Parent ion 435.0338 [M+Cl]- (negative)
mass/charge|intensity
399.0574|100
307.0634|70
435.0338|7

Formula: C20H17ClN2O3S
Fragments: 399.0574 C20H16ClN2O3S-; 307.0634 C18H12ClN2O-
Neutral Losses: ClH (hydrogen chloride) to 399.0574
Smiles: O=C(Nc1ccc(Cl)c(N2CCCS2(=O)=O)c1)c1cccc2ccccc12
Instrument: Orbitrap ID-X
Collision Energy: merged NCE 15/20/60
